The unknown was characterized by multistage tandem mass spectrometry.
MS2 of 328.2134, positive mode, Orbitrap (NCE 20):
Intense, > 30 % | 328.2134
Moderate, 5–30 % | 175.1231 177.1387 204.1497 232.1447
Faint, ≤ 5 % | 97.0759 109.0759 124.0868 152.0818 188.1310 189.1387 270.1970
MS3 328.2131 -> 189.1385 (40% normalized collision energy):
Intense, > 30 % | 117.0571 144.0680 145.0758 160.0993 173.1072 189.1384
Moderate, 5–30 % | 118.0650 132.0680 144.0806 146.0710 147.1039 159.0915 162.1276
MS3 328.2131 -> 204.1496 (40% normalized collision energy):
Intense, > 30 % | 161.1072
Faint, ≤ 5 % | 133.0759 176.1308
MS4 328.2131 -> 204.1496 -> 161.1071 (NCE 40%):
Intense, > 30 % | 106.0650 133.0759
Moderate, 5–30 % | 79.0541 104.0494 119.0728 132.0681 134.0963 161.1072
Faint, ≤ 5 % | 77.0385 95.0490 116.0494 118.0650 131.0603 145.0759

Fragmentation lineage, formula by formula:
C18H26N5O+ -(C6H8N2O)-> C12H18N3+ -(C2H5N)-> C10H13N2+
Question: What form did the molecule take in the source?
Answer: [M+H]+
Question: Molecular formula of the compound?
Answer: C18H25N5O
Question: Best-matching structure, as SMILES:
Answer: CCN(CC)c1ccc(C=NNC(=O)Cn2nc(C)cc2C)cc1
